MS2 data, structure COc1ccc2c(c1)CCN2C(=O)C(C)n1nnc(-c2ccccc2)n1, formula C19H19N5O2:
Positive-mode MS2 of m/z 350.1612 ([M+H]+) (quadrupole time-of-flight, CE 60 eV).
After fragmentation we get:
176.107 ... 471 "C11H14NO+"
161.084 ... 496 "C8H9N4+"
160.076 ... 148 "C10H10NO+"
148.076 ... 413 "C9H10NO+"
146.060 ... 143 "C9H8NO+"
144.082 ... 126 "C10H10N+"
133.052 ... 999
117.058 ... 492 "C8H7N+"
116.051 ... 243 "C8H6N+"
105.058 ... 230 "C7H7N+"
104.050 ... 157 "C7H6N+"
91.055 ... 154 "C7H7+"
CCS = 272.4
